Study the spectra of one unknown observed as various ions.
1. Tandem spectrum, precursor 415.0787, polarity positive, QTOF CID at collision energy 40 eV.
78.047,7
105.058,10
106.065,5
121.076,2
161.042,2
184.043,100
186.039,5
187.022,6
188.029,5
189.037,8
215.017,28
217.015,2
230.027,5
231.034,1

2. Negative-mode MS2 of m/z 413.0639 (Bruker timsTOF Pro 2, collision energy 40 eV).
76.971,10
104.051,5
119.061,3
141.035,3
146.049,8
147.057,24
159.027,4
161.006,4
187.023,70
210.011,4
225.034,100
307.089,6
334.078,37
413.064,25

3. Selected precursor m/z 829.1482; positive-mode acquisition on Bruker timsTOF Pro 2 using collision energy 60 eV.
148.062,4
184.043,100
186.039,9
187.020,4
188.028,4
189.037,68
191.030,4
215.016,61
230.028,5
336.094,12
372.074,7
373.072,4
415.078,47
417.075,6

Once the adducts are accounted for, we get 414.0714 from 415.0787 as [M+H]+; 414.0712 from 413.0639 as [M-H]-; 414.0705 from 829.1482 as [2M+H]+.
- Molecular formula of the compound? C20H18N2O4S2
- Top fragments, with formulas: from the [M-H]- precursor, 334.078 C19H14N2O2S-, 225.034 C9H9N2O3S-, 187.023 C11H7OS-, 147.057 C8H7N2O-, 76.971 CHO2S-
- Which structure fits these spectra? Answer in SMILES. CS(=O)(=O)Nc1cccc(CNC(=O)c2cc3c(s2)-c2ccccc2OC3)c1
